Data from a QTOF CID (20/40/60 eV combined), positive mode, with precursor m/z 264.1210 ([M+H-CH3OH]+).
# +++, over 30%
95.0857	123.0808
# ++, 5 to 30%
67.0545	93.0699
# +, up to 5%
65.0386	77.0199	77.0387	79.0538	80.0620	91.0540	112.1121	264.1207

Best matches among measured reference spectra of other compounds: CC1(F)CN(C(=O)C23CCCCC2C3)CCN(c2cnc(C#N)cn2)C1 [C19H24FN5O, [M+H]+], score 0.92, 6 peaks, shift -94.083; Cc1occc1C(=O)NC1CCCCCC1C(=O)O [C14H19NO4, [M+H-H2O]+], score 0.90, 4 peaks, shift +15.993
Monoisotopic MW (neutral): 295.1395
Neutral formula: C13H20F3NO3
Functional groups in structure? ester; amide; methoxy; trifluoromethyl
Putative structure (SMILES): COC(=O)C1CCCCCC1NC(=O)CCC(F)(F)F
